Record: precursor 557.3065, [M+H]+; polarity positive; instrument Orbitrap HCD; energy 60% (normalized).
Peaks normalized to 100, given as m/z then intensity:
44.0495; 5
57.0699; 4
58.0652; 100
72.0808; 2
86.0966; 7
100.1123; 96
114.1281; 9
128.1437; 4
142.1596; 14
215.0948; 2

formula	C31H44N2O5S
precursor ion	C31H45N2O5S+
groups	ketone, tertiary amine, aniline nitrogen, sulfonamide, benzene ring, furan
smiles	CCCCc1oc2ccc(NS(C)(=O)=O)cc2c1C(=O)c1ccc(OCCCN(CCCC)CCCC)cc1
name	Dronedarone
